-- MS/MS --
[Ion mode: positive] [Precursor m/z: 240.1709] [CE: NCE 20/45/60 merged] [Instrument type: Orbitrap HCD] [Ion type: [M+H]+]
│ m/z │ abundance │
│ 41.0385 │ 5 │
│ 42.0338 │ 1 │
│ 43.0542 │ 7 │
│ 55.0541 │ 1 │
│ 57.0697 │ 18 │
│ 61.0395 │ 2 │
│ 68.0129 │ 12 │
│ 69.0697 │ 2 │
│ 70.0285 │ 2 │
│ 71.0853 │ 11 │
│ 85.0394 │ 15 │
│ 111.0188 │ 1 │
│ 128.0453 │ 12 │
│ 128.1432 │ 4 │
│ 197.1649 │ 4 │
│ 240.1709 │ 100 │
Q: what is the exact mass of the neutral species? 239.1634
Formula, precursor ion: C12H22N3O2+
Fragment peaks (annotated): 128.0453 C4H6N3O2+, 85.0394 C3H5N2O+, 71.0853 C5H11+, 57.0697 C4H9+, 43.0542 C3H7+
What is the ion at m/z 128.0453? C4H6N3O2+
What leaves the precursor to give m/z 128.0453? C8H16
Signature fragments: 57.0697 = butyl cation
Molecular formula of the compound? C12H21N3O2
Total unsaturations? 4
So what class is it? Diazines / Pyrimidines and pyrimidine derivatives
Which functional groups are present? aniline nitrogen; pyrimidine; long alkyl chain
Translate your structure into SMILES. CCCCCCCCNc1cc(=O)[nH]c(=O)[nH]1
